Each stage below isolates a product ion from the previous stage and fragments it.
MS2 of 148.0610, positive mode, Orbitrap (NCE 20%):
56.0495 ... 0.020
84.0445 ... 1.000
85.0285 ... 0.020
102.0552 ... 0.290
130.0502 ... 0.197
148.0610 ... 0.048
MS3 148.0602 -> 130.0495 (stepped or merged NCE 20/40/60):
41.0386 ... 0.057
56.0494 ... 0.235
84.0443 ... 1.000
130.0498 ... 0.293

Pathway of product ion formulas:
C5H10NO4+ -(H2O)-> C5H8NO3+
The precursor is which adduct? [M+H]+. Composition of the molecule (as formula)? C5H9NO4. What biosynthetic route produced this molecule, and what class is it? Amino acids and Peptides; Small peptides; Aminoacids. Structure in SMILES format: NC(CCC(=O)O)C(=O)O. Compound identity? D-glutamic acid. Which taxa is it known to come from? Caenorhabditis elegans, Pisum sativum and 23 more.
